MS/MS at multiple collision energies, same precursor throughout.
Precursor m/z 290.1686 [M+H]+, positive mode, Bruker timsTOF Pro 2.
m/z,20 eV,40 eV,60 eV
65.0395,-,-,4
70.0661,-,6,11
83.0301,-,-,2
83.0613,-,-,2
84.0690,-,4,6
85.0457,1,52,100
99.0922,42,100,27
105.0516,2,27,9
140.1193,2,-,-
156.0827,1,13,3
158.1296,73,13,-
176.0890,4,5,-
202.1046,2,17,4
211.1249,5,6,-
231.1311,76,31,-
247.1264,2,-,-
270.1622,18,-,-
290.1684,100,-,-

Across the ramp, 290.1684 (C13H22F2N3O2+) is the base peak at the low end and 85.0457 (C5H6F+) at the high end.
Fragments	270.1622 C13H21FN3O2+, 231.1311 C11H17F2N2O+, 202.1046 C10H14F2NO+, 158.1296 C7H16N3O+, 105.0516 C5H7F2+, 99.0922 C5H11N2+, 85.0457 C5H6F+, 70.0661 C4H8N+
Formula	C13H21F2N3O2
Smiles	CNC(=O)CN1CCN(C(=O)C2CCC(F)(F)C2)CC1
